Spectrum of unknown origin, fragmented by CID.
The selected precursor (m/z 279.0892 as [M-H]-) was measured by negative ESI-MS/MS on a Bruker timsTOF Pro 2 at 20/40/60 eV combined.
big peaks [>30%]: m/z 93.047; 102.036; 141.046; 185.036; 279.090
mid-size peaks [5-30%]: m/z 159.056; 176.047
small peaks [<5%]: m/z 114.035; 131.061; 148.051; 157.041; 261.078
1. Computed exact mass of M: 280.0960
2. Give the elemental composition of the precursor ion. C15H11N4O2-
3. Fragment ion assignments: 185.036 C10H5N2O2-; 176.047 C8H6N3O2-; 141.046 C9H5N2-; 102.036 C7H4N-; 93.047 C5H5N2-
4. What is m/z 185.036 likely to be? C10H5N2O2-
5. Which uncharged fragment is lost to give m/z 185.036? C5H6N2
6. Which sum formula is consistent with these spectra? C15H12N4O2
7. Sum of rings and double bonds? 12
8. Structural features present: amide, nitrile, benzene ring, pyridine
9. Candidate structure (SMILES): N#Cc1ccc(C(=O)NCC(=O)Nc2cccnc2)cc1
